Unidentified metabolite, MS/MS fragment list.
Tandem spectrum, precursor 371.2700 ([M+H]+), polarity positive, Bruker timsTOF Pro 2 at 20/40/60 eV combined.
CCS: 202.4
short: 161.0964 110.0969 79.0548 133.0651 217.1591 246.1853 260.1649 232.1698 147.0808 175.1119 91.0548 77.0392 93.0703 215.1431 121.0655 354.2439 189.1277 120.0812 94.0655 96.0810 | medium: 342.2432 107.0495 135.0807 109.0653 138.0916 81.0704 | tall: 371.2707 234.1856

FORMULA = C23H34N2O2
SMILES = CCOc1ccc(CCC2CCN(C(=O)C3CC34CCNCC4)CC2)cc1
NAME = 1-{4-[2-(4-ethoxyphenyl)ethyl]piperidine-1-carbonyl}-6-azaspiro[2.5]octane
